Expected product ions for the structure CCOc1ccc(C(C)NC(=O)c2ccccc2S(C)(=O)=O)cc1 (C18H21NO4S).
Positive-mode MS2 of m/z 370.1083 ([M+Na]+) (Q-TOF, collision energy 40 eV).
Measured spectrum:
high (over 30%)	121.065,149.097
mid (5 to 30%)	93.068,222.017
low (up to 5%)	77.037,91.053,103.055,222.023,370.111
